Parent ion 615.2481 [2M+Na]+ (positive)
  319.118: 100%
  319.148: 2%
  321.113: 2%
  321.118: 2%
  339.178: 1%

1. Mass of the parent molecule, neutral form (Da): 296.1292
2. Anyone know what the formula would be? C15H21ClN2O2
3. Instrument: Bruker timsTOF Pro 2
4. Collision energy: 40 eV
5. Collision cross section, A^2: 238.1
